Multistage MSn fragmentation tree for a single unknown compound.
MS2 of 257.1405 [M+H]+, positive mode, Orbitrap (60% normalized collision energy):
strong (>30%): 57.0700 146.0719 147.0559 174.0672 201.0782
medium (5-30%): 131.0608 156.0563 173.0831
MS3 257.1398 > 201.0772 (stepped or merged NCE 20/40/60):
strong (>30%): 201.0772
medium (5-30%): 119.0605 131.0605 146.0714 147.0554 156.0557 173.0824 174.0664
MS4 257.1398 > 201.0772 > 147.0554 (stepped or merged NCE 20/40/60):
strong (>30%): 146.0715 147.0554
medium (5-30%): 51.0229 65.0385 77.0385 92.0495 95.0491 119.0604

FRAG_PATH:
C14H17N4O+ -(C4H8)-> C10H9N4O+ -(C2H2N2)-> C8H7N2O+
MolecularFormula: C14H16N4O
Annotated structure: CC(C)(C)n1cc(-c2cccc3[nH]c(=O)[nH]c23)cn1
Substance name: 4-(1-tert-butyl-1H-pyrazol-4-yl)-2,3-dihydro-1H-1,3-benzodiazol-2-one
